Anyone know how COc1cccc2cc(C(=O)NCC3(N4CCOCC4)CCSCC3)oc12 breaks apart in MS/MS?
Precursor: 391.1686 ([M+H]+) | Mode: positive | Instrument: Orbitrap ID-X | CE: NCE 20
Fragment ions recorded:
strong (>30%): 88.0752 [C4H10NO+] 304.1001 [C16H18NO3S+] 391.1683 [C20H27N2O4S+]
medium (5-30%): 113.0415 [C6H9S+]
weak (<5%): 175.0388 [C10H7O3+]
